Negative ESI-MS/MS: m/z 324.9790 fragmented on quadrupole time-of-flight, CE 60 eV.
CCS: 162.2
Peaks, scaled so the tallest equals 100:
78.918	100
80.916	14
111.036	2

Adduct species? [M-H]-. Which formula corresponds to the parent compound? C13H9BrF2N2O. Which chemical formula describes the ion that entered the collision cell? C13H8BrF2N2O-. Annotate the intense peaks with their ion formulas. 78.918 Br-. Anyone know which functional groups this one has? amide, benzene ring, pyridine, aryl fluoride, aryl bromide. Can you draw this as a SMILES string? O=C(Cc1cc(Br)ccc1F)Nc1ccncc1F. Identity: 2-(5-bromo-2-fluorophenyl)-N-(3-fluoropyridin-4-yl)acetamide.
